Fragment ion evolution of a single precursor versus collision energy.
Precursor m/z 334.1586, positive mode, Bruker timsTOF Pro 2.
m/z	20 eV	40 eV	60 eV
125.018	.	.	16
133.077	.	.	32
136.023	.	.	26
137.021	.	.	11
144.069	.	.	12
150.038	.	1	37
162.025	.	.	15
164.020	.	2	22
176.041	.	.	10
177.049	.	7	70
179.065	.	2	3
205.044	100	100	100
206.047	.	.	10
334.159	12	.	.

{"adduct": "[M+H]+", "formula": "C17H23N3O2S", "name": "N-[2-(hydroxymethyl)-2-methylcyclopentyl]-2,5-dimethyl-1-(1,3-thiazol-2-yl)-1H-pyrrole-3-carboxamide", "smiles": "Cc1cc(C(=O)NC2CCCC2(C)CO)c(C)n1-c1nccs1"}
